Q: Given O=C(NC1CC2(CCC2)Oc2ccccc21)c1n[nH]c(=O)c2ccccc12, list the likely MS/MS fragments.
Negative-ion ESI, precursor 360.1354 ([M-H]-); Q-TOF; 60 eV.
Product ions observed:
large (>30%): 118.0305 [C7H4NO-], 145.0412 [C8H5N2O-]
medium (5-30%): 102.0354 [C7H4N-], 117.0457 [C7H5N2-], 127.0307 [C8H3N2-]
small (<5%): 93.0348 [C6H5O-], 117.0338 [C8H5O-]
